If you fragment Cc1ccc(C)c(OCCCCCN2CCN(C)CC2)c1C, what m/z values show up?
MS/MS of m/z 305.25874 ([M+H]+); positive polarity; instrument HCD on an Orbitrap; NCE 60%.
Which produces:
44.04927	5	C2H6N+
56.04918	4	C3H6N+
58.06481	21	C3H8N+
69.06949	12	C5H9+
70.06474	100	C4H8N+
72.08037	4	C4H10N+
85.07559	8	C4H9N2+
98.08341	9	C5H10N2+
98.09596	6	C6H12N+
101.10687	7	C5H13N2+
112.11164	26	C7H14N+
113.10688	88	C6H13N2+
119.08510	9	C9H11+
137.09569	6	C9H13O+
149.09566	6	C10H13O+
169.16961	6	C10H21N2+
